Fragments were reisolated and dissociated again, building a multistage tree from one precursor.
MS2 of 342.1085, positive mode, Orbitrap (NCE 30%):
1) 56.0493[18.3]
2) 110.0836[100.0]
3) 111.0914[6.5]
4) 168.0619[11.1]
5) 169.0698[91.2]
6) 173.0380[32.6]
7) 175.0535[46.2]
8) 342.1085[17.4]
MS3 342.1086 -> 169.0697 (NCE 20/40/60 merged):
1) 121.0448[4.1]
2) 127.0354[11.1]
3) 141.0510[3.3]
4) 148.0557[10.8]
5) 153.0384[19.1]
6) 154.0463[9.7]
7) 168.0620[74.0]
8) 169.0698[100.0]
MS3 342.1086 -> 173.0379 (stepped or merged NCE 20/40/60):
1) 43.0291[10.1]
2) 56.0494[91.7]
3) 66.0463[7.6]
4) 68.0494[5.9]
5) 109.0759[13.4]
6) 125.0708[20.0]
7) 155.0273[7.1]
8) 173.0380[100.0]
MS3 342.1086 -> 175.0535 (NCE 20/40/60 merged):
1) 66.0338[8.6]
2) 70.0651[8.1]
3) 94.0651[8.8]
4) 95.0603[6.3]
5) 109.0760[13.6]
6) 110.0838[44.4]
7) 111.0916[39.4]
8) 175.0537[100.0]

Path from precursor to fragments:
C15H18F2N3O2S+ -(C9H9F2N)-> C6H9N2O2S+
C15H18F2N3O2S+ -(C9H7F2N)-> C6H11N2O2S+
Question: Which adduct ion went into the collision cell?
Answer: [M+H]+
Question: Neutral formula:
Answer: C15H17F2N3O2S
Question: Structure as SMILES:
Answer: Cc1nn(C)c(C)c1S(=O)(=O)N1CCCc2cc(F)c(F)cc21
